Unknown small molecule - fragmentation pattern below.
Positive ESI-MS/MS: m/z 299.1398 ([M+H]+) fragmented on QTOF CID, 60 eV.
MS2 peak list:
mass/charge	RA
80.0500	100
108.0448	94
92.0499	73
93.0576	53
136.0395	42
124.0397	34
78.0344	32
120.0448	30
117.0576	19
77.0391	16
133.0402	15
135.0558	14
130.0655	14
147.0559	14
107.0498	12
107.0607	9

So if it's [M+H]+, the molecule itself is 299.1398 - 1.0073 = 298.1325 Da.
With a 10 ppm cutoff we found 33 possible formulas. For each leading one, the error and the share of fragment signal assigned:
C14H19FN2O4 -1.2 ppm, 100%
C17H18N2O3 +2.6 ppm, 100%
C11H19N6O2P +6.1 ppm, 100%
C10H15FN8O2 +7.8 ppm, 100%
C14H22N2O3S -8.7 ppm, 100%
Tie-break: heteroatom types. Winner C17H18N2O3 (+2.6 ppm, RDBE 10); runner-up C14H19FN2O4 needs more element kinds.
Peak-by-peak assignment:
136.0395 C7H6NO2+, loss of C10H13NO
124.0397 C6H6NO2+, loss of C11H13NO
120.0448 C7H6NO+, loss of C10H13NO2
117.0576 C8H7N+, loss of C9H12NO3
108.0448 C6H6NO+, loss of C11H13NO2
93.0576 C6H7N+, loss of C11H12NO3
92.0499 C6H6N+, loss of C11H13NO3
80.0500 C5H6N+, loss of C12H13NO3
78.0344 C5H4N+, loss of C12H15NO3
With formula C17H18N2O3, the structure that explains the spectrum is CC1CN(Cc2ncccc2C(=O)O)Cc2ccccc2O1.
